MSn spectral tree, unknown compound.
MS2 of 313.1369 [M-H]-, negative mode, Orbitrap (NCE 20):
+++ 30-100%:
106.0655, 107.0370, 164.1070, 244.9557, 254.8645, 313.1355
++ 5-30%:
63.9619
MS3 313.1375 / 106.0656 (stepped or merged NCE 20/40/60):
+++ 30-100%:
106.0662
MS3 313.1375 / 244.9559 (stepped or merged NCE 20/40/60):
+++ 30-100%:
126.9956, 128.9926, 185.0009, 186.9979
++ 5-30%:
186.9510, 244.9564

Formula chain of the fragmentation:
C18H21N2OS-, minus C11H13NOS gives C7H8N-
What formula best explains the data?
C18H22N2OS
Annotation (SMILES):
Cc1ccc(NC(=S)Nc2ccc(OCCCC)cc2)cc1
